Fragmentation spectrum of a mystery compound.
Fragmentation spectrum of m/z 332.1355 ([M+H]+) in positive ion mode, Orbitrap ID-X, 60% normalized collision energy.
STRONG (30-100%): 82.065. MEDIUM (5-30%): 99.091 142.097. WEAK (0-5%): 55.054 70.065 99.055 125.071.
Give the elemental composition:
C15H17N5O4
SMILES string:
NC(=O)NC1CCN(Cc2nc(-c3ccc4c(c3)OCO4)no2)C1
